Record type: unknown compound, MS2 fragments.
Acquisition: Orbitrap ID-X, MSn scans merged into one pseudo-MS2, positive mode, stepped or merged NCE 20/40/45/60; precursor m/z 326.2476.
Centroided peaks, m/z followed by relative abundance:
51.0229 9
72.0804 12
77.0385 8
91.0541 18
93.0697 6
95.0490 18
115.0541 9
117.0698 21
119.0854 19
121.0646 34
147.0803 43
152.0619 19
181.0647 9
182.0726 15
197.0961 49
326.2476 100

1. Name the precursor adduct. [M+H]+
2. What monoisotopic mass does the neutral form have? 325.2406
3. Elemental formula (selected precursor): C22H32NO+
4. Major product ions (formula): 197.0961 C14H13O+; 147.0803 C10H11O+; 121.0646 C8H9O+; 119.0854 C9H11+; 117.0698 C9H9+
5. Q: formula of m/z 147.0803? C10H11O+
6. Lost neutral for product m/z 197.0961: C8H19N
7. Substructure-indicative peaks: 91.0541 = benzyl/tropylium
8. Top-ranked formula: C22H31NO
9. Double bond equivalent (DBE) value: 8
10. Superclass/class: Benzene and substituted derivatives / Diphenylmethanes
11. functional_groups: phenol, tertiary amine, benzene ring
12. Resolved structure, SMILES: c1cc(C)cc(C(CCN(C(C)C)C(C)C)c2ccccc2)c1O
13. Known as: tolterodine
